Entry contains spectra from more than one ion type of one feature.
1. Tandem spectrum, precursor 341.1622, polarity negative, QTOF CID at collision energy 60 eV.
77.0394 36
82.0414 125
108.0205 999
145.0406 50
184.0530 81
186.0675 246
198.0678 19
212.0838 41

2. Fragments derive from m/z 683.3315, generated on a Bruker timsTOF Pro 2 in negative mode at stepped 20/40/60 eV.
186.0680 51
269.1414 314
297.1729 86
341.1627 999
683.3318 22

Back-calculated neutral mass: 342.1695 from 341.1622 as [M-H]-, 342.1694 from 683.3315 as [2M-H]-.
Question: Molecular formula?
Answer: C18H22N4O3
Question: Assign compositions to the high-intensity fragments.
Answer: from the [M-H]- precursor, 186.0675 C10H8N3O-, 184.0530 C10H6N3O-, 145.0406 C8H5N2O-, 108.0205 C4H2N3O-, 82.0414 C3H4N3-
Question: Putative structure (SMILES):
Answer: CCN1CCC(n2nccc2NC(=O)c2cccc(C(=O)O)c2)CC1
